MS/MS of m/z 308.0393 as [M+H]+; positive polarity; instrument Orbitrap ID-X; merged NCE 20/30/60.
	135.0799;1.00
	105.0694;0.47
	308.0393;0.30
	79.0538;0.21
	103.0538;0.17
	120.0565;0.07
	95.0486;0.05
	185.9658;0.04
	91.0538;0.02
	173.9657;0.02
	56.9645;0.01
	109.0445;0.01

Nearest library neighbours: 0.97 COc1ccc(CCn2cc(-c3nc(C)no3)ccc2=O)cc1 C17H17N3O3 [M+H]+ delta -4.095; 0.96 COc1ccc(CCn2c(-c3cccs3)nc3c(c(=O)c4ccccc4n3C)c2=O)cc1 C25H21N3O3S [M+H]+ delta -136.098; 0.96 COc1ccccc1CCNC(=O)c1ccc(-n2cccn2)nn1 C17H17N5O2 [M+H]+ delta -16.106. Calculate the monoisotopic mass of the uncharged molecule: 307.0320. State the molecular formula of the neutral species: C13H14BrN3O. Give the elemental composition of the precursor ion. C13H15BrN3O+. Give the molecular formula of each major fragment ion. 135.0799 C9H11O+, 105.0694 C8H9+, 79.0538 C6H7+. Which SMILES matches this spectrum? O(C)c1cccc(CCNc2ncc(Br)cn2)c1.
